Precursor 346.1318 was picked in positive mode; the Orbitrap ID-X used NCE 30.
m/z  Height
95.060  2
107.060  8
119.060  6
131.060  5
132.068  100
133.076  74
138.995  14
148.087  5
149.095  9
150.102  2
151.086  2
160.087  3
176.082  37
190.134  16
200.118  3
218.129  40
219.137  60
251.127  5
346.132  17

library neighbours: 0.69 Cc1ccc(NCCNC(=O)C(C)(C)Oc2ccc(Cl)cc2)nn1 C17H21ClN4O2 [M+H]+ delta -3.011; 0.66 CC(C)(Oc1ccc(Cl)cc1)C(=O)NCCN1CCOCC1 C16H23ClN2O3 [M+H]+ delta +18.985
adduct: [M+H]+
formula: C18H20ClN3O2
precursor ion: C18H21ClN3O2+
smiles: CC(C)(Oc1ccc(Cl)cc1)C(=O)NC1CN(c2ccccn2)C1
